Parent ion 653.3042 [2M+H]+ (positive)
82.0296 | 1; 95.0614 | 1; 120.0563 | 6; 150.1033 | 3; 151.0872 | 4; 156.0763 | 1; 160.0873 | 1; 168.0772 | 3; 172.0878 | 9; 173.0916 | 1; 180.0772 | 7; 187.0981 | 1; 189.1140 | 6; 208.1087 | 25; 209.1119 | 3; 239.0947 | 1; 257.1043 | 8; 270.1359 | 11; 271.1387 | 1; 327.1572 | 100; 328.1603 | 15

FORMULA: C16H18N6O2
PRECURSOR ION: C32H37N12O4+
SMILES: Cn1c(N2CCC(Nc3ccnc(C#N)c3)C2)cc(=O)n(C)c1=O
INSTRUMENT: Bruker timsTOF Pro 2
COLLISION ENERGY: 60 eV
CCS: 230.0
